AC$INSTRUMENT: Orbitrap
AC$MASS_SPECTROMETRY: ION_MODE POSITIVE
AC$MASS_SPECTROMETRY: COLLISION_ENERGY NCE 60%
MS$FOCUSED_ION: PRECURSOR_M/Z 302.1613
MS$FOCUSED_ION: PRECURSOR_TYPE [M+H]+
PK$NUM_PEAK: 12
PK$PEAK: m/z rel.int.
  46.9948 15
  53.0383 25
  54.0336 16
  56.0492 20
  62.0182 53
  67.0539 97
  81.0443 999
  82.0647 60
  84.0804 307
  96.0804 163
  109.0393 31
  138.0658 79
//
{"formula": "C15H19N5O2", "smiles": "c1cc(OC2CCCN(C(=O)Cn3cccn3)C2)nnc1C"}
